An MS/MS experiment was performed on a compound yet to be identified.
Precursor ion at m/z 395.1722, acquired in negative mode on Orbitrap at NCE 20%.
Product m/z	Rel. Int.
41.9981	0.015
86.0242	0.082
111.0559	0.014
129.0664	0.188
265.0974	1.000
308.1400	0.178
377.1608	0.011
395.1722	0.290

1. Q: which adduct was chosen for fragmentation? [M-H]-
2. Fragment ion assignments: 308.1400 C18H18N3O2-, 265.0974 C16H13N2O2-, 129.0664 C5H9N2O2-, 86.0242 C3H4NO2-
3. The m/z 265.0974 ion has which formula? C16H13N2O2-
4. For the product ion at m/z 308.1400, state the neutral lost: C3H5NO2
5. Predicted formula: C21H24N4O4
6. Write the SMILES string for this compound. c1cc(C(=O)Nc2cccc(CNC(=O)N3CCOC(C(N)=O)C3)c2)ccc1C
